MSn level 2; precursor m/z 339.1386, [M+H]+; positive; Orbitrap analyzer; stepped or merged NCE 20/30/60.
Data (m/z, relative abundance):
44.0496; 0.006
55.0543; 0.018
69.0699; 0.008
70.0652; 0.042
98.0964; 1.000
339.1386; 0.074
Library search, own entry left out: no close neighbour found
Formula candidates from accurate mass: C17H18N6S (-0.1 ppm), C8H22Cl2F2N8 (+0.2 ppm), C12H22N2O9 (-3.6 ppm), C10H21F3N2O7 (+3.7 ppm); 32 CHNOPSFCl formulas within 5 ppm
What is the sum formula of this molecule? C17H18N6S
Q: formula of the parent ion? C17H19N6S+
Canonical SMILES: c1ccc2[nH]c(-c3nn4c(CN5CCCCC5)nnc4s3)cc2c1
Which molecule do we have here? 2-[3-(piperidin-1-ylmethyl)[1,2,4]triazolo[3,4-b][1,3,4]thiadiazol-6-yl]-1H-indole
